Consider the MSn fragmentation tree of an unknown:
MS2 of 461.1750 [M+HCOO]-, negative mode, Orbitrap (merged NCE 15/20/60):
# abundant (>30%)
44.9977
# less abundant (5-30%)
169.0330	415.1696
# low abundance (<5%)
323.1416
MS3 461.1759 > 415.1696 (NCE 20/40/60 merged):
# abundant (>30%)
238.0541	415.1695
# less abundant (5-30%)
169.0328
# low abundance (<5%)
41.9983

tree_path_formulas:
C23H29N2O6S- -(CH2O2)-> C22H27N2O4S-
Which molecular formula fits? C22H28N2O4S
Proposed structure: CCS(=O)(=O)c1ccc(C(C)NC(=O)N2CCCc3cc(OC)ccc3C2)cc1
